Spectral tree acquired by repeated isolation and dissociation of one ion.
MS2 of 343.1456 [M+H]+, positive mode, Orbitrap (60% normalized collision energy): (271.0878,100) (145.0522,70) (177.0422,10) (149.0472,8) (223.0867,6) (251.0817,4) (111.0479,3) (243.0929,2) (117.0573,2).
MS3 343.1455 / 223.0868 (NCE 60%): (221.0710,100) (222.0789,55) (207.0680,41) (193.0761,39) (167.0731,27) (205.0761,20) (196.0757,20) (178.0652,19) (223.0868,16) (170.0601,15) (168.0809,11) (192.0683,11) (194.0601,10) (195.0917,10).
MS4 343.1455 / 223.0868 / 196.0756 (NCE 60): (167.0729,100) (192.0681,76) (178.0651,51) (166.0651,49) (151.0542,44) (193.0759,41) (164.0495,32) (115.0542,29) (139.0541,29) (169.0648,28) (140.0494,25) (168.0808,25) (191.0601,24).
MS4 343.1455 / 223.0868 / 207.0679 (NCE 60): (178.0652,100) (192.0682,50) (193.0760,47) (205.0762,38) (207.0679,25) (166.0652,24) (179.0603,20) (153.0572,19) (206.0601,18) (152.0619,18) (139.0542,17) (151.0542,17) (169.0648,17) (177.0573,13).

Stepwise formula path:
C19H20FN2O3+, minus C5H9FO2 gives C14H11N2O+, minus CHN gives C13H10NO+
C19H20FN2O3+, minus C5H9FO2 gives C14H11N2O+, minus H2N gives C14H9NO+
1. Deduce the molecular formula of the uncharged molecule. C19H19FN2O3
2. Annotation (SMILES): CC(C)(O)COc1ccc2c(Oc3ccc(N)cc3F)ccnc2c1
